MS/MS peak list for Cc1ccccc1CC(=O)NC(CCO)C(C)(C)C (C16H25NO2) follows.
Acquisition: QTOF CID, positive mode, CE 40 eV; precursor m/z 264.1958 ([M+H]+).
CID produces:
x=150.092 y=6; x=105.071 y=100; x=103.055 y=4; x=97.102 y=6; x=86.098 y=5; x=79.055 y=4
x=77.040 y=3
